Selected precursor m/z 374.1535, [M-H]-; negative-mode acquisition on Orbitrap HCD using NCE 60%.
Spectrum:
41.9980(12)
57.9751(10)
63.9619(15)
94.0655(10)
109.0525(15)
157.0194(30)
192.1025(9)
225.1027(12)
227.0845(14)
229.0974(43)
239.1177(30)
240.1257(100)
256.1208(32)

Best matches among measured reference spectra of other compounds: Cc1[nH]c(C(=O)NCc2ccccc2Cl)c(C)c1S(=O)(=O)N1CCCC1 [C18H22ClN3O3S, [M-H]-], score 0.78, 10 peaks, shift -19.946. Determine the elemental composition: C19H25N3O3S. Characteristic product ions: 41.9980 = cyanate. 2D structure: Cc1cccc(NC(=O)c2[nH]c(C)c(S(=O)(=O)N3CCCC3)c2C)c1C. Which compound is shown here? N-(2,3-DIMETHYLPHENYL)-3,5-DIMETHYL-4-(PYRROLIDINE-1-SULFONYL)-1H-PYRROLE-2-CARBOXAMIDE.
